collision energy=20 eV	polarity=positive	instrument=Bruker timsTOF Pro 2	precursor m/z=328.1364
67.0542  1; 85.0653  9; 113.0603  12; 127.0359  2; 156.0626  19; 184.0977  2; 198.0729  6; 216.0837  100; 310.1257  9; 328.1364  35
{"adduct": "[M+H]+", "precursor_ion": "C16H20F2NO4+", "formula": "C16H19F2NO4", "groups": "carboxylic acid; amide; benzene ring; aryl fluoride", "smiles": "O=C(O)CCN(Cc1cccc(F)c1F)C(=O)C1CCCOC1"}
